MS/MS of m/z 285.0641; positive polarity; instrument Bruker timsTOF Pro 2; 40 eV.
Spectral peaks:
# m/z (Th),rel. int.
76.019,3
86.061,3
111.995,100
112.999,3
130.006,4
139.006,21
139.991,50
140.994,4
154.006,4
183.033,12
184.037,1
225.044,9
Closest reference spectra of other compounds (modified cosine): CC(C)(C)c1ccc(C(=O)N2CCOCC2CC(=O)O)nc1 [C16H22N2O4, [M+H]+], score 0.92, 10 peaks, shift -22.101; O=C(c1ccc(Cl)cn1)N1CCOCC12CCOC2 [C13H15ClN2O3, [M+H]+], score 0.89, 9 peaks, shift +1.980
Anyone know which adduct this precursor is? [M+H]+
What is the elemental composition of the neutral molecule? C12H13ClN2O4
Neutral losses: C2H4O2 (acetic acid) to 225.044
Identify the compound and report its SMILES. O=C(O)CC1COCCN1C(=O)c1ccc(Cl)cn1
